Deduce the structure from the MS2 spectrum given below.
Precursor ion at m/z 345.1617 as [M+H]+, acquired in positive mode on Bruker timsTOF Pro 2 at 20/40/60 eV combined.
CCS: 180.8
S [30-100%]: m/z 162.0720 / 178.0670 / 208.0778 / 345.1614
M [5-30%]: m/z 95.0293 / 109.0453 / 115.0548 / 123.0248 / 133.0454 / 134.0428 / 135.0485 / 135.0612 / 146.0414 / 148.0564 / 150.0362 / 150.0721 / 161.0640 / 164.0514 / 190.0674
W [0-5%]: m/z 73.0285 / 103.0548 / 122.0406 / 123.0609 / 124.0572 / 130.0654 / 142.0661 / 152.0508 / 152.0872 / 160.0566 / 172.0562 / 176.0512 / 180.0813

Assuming [M+H]+, subtracting the adduct gives 345.1617 - 1.0073 = 344.1544 Da for the neutral.
Formula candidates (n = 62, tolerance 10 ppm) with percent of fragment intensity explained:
C12H21FN8OS +0.3 ppm, 95%
C16H22F2N2O4 -1.0 ppm, 93%
C19H21FN2O3 +2.3 ppm, 96%
C13H22FN6O2P +5.3 ppm, 96%
Coverage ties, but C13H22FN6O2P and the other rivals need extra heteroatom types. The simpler C19H21FN2O3 is right (+2.3 ppm; RDBE 10).
So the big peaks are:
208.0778 C11H11FNO2+, loss of C8H11NO
178.0670 C10H9FNO+, loss of C9H13NO2
164.0514 C9H7FNO+, loss of C10H15NO2
162.0720 C10H9FN+, loss of C9H13NO3
150.0721 C9H9FN+, loss of C10H13NO3
135.0485 C8H6FN+, loss of C11H16NO3
123.0248 C7H4FO+, loss of C12H18N2O2
Suggested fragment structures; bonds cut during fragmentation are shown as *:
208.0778 *C(=O)c1cc(F)ccc1N1CCOCC1
178.0670 *c1cc(F)ccc1N1CCOCC1
164.0514 *CCNC(=O)c1cc(F)ccc1*
123.0248 *C(=O)c1cc(F)ccc1*
It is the C19H21FN2O3 compound drawn as O=C(NCCOc1ccccc1)c1cc(F)ccc1N1CCOCC1.
